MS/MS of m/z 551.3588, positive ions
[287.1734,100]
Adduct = [2M+Na]+
Formula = C15H24N2O2
Precursor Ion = C30H48N4NaO4+
Instrument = Bruker timsTOF Pro 2
Collision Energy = 40 eV
Ccs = 232.5
